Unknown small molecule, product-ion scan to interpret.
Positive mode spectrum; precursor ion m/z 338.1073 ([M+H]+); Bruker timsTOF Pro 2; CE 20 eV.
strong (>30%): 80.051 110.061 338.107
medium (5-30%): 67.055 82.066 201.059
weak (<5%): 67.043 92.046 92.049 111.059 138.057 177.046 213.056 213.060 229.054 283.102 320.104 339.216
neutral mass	337.0986
precursor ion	C14H14F2N5O3+
fragments	213.060 C8H7F2N4O+; 201.059 C7H7F2N4O+; 82.066 C5H8N+; 67.055 C5H7+
formula	C14H13F2N5O3
rdbe	10
groups	nitrile
smiles	C(#N)C1(c2nc(-c3cnc(OCC(F)F)cn3)no2)CCOCC1
